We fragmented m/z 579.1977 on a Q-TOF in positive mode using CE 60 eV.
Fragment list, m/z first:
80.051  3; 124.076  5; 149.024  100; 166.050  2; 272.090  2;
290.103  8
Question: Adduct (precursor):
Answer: [2M+H]+
Question: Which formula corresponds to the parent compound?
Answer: C15H15NO5
Question: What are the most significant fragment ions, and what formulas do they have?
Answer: 290.103 C15H16NO5+; 149.024 C8H5O3+; 124.076 C7H10NO+
Question: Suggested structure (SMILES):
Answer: O=C(c1cccc2c1OCO2)N1C2CCC1C(C(=O)O)C2
